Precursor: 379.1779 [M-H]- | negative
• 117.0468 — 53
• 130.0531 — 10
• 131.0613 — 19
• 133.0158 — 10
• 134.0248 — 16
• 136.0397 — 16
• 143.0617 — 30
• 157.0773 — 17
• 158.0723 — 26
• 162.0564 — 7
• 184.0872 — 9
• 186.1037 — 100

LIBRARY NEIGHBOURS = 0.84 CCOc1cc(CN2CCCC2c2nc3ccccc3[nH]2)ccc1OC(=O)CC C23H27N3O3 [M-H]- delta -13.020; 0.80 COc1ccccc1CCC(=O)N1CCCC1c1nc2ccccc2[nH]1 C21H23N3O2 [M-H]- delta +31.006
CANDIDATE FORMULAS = C14H29F4N2O3P (0.0 ppm), C21H24N4O3 (+0.9 ppm), C19H23F3N4O (+7.3 ppm), C19H31F3S2 (+8.5 ppm); 68 CHNOPSFCl formulas within 10 ppm
FORMULA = C21H24N4O3
FRAGMENTS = 186.1037 C11H12N3-, 158.0723 C9H8N3-, 157.0773 C10H9N2-, 143.0617 C9H7N2-, 136.0397 C7H6NO2-, 134.0248 C7H4NO2-, 131.0613 C8H7N2-, 117.0468 C7H5N2-
RDBE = 12
SMILES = COc1ccc(CN2CCCC2c2nc3ccccc3[nH]2)cc1OCC(N)=O
NAME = 2-(5-{[2-(1H-1,3-benzodiazol-2-yl)pyrrolidin-1-yl]methyl}-2-methoxyphenoxy)acetamide
INSTRUMENT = Bruker timsTOF Pro 2
COLLISION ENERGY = 60 eV
CCS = 189.7
